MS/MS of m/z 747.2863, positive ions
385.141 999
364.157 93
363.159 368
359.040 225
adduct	[2M+Na]+
formula	C19H18N6O2
instrument	Bruker timsTOF Pro 2
collision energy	20 eV
ccs	249.4
